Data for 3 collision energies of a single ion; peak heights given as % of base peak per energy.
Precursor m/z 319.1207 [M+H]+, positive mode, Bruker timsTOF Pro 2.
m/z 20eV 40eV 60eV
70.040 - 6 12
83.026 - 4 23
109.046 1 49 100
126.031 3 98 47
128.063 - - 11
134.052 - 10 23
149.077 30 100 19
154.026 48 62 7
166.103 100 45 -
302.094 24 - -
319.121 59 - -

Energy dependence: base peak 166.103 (C10H13FN+) at low CE -> 109.046 (C7H6F+) at high CE.
Annotated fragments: 302.094 C15H13FN3O3+; 166.103 C10H13FN+; 154.026 C5H4N3O3+; 149.077 C10H10F+; 134.052 C9H7F+; 109.046 C7H6F+. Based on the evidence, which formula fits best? C15H15FN4O3. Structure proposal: CC1c2cc(F)ccc2CCN1C(=O)c1[nH]c(=O)[nH]c(=O)c1N.
